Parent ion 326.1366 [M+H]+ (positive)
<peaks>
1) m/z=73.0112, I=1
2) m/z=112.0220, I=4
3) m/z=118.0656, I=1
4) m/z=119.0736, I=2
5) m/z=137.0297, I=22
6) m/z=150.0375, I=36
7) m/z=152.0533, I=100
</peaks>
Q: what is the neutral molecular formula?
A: C15H23N3OS2
Q: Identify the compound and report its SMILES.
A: CSC1(CNC(=O)NC(c2ncc(C)s2)C2CC2)CCC1
Q: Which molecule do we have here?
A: 1-[cyclopropyl(5-methyl-1,3-thiazol-2-yl)methyl]-3-{[1-(methylsulfanyl)cyclobutyl]methyl}urea
Q: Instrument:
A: Bruker timsTOF Pro 2
Q: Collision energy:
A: 40 eV
Q: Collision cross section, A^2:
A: 180.7
